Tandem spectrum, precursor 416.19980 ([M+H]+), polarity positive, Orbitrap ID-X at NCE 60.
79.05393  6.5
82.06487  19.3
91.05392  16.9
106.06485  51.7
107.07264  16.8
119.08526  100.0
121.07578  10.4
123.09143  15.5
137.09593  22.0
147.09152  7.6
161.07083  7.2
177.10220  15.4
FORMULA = C22H29N3O3S
SMILES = Cc1cc(C)c(S(=O)(=O)N2CCC(C(=O)NCc3ccc(C)nc3)CC2)c(C)c1
